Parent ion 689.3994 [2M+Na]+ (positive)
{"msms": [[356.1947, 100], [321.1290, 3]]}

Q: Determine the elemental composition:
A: C18H27N3O3
Q: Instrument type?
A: Bruker timsTOF Pro 2
Q: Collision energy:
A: 20/40/60 eV combined
Q: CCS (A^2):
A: 255.2
